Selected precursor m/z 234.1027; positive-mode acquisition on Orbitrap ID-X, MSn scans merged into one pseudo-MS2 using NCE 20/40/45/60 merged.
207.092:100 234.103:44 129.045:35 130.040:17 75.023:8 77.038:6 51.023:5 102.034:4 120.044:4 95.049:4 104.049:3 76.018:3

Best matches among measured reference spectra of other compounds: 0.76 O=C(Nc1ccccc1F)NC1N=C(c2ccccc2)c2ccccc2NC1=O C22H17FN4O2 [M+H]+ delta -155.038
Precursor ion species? [M+H-H2O]+
Formula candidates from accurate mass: C15H13N3O (+0.5 ppm), C7H14F5N3O (+1.1 ppm), C7H17N5O3S (+3.1 ppm), C12H14FN3O2 (-4.0 ppm); 5 CHNOPSFCl formulas within 5 ppm
What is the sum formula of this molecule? C15H13N3O
Can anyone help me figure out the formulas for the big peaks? 207.092 C14H11N2+, 129.045 C8H5N2+, 75.023 C6H3+
What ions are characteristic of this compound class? 77.038 = phenyl
Molecular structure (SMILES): NC1N=C(c2ccccc2)c2ccccc2NC1=O
